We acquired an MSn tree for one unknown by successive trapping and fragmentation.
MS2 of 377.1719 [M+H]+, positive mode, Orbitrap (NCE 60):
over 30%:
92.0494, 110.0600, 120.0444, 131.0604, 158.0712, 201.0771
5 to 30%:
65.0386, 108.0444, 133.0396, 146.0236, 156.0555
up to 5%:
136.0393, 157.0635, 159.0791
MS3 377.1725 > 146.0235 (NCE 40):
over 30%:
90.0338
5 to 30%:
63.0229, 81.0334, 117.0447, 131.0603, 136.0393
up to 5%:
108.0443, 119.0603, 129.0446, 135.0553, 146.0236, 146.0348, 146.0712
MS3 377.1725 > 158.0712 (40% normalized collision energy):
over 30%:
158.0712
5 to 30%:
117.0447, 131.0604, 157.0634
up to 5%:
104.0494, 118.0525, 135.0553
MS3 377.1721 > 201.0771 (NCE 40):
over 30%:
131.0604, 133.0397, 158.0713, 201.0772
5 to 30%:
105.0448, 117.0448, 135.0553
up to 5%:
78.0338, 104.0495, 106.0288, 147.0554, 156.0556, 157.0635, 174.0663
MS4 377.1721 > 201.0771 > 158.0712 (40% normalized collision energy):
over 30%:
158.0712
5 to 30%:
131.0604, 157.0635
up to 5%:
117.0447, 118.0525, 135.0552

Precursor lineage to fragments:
C20H21N6O2+ -(C12H17N5)-> C8H4NO2+
C20H21N6O2+ -(C11H13N3O2)-> C9H8N3+
C20H21N6O2+ -(C10H12N2O)-> C10H9N4O+ -(CHNO)-> C9H8N3+
Q: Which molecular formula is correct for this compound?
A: C20H20N6O2
Q: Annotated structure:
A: O=C(NCc1cccnc1-n1ccnc1)Nc1cccc(C(=O)NC2CC2)c1
